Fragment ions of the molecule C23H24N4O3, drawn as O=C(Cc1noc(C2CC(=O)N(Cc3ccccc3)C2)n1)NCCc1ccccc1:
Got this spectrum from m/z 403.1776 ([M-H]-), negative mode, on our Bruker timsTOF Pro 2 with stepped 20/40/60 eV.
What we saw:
98.036 748
109.017 121
122.048 28
123.056 113
124.027 51
160.077 60
172.077 20
187.086 29
188.070 38
200.072 999
202.099 714
214.099 28
215.082 142
217.098 32
240.078 46
241.085 115
256.110 662
299.115 142
403.178 515
CCS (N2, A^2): 199.6
